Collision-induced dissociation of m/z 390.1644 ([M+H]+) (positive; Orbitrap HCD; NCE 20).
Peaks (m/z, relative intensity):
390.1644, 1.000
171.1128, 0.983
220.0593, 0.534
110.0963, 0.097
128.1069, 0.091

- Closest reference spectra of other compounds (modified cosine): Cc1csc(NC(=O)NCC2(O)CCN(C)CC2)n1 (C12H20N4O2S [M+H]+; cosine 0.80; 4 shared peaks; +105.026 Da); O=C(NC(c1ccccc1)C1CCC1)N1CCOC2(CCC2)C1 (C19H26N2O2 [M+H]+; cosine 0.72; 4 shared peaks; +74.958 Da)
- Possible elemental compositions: C20H24FN3O2S (-0.5 ppm), C11H27N5O8S (-2.3 ppm), C15H24F5N3OS (+2.8 ppm); 49 CHNOPSFCl formulas within 5 ppm
- Formula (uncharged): C20H24FN3O2S
- Major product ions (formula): 220.0593 C12H11FNS+; 171.1128 C8H15N2O2+; 128.1069 C7H14NO+; 110.0963 C7H12N+
- Name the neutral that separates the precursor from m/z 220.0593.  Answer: C8H14N2O2
- Functional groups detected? tertiary amine, carbamate, benzene ring, piperidine, thiazole, aryl fluoride
- Structure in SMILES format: CC(C)(NC(=O)OC1CN2CCC1CC2)c1csc(-c2ccc(F)cc2)n1
- Name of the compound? Ibiglustat
